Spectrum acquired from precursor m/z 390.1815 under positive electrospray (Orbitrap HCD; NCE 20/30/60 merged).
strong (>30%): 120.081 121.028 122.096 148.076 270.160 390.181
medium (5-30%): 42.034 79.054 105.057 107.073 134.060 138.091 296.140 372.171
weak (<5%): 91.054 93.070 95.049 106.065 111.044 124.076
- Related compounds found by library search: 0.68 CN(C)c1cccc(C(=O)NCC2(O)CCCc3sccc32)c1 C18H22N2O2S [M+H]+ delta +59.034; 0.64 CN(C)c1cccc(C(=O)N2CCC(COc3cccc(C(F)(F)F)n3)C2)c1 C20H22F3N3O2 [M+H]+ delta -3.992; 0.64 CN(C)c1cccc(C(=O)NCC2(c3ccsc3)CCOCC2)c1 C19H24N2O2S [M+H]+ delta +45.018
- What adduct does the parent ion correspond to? [M+H]+
- Formulas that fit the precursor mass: C23H23N3O3 (+0.7 ppm), C18H26F3N3OS (-1.7 ppm), C20H24FN3O4 (-2.2 ppm); 44 CHNOPSFCl formulas within 5 ppm
- What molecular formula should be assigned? C23H23N3O3
- Which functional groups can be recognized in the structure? amide, phenol, aniline nitrogen, benzene ring
- Best-matching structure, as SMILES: Cc1ccc(NC(=O)c2cccc(N(C)C)c2)cc1NC(=O)c1ccc(O)cc1
